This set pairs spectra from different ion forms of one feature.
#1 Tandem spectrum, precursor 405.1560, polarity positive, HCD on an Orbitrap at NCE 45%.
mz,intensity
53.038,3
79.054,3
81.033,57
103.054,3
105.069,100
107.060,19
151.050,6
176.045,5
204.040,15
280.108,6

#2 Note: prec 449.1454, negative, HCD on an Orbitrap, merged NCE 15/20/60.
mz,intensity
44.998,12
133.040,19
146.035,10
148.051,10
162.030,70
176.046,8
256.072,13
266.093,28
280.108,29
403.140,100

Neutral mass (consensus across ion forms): 404.1487 from 405.1560 as [M+H]+; 404.1472 from 449.1454 as [M+HCOO]-
{"formula": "C22H20N4O4", "fragments": "from the [M+HCOO]- precursor, 403.140 C22H19N4O4-; 280.108 C16H14N3O2-; 266.093 C15H12N3O2-; 162.030 C7H4N3O2-; 146.035 C7H4N3O-", "smiles": "n1(CCc2ccccc2)c(=O)c2ncccc2n(CC(=O)NCc2ccco2)c1=O"}
